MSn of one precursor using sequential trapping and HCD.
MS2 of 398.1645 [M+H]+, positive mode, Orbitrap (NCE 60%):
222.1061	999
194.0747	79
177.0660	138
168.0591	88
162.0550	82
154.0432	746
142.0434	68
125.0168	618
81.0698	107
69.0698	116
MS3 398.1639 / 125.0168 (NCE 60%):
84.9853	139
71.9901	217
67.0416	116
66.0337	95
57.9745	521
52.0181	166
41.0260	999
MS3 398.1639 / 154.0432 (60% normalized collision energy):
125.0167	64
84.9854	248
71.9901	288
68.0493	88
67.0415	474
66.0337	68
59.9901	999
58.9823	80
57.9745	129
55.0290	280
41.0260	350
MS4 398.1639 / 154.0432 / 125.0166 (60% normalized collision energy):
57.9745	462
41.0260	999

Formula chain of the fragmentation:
C20H24N5O2S+, minus C15H19N3O2 gives C5H5N2S+
C20H24N5O2S+, minus C14H16N2O2 gives C6H8N3S+, minus CH3N gives C5H5N2S+
Proposed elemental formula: C20H23N5O2S. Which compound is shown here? 3-{[1-(5-cyclopropyl-1,3,4-thiadiazol-2-yl)piperidin-4-yl]methyl}-7-methoxy-3,4-dihydroquinazolin-4-one. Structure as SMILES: COc1ccc2c(=O)n(CC3CCN(c4nnc(C5CC5)s4)CC3)cnc2c1.
